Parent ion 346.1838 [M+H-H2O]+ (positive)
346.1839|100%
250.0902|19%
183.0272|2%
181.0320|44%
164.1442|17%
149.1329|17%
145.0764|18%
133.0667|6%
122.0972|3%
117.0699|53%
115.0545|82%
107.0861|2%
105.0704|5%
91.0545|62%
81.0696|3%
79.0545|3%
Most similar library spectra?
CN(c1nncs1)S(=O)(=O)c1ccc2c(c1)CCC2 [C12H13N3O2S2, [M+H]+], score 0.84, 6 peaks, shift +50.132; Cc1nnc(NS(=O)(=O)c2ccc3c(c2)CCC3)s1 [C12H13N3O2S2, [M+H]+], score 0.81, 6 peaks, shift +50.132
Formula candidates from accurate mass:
C20H29NO3S (+0.8 ppm), C10H27F2N7O3S (+1.9 ppm), C14H30N5O2PS (+3.6 ppm); 41 CHNOPSFCl formulas within 10 ppm
Molecular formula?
C20H29NO3S
Annotate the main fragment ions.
250.0902 C13H16NO2S+, 181.0320 C9H9O2S+, 164.1442 C11H18N+, 149.1329 C11H17+, 117.0699 C9H9+, 115.0545 C9H7+, 105.0704 C8H9+, 91.0545 C7H7+
Write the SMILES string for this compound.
CC1CCC(O)C(C2CCCN2S(=O)(=O)c2ccc(C3CC3)cc2)C1
Instrument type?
Bruker timsTOF Pro 2
CE:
20/40/60 eV combined
Collision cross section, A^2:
181.8
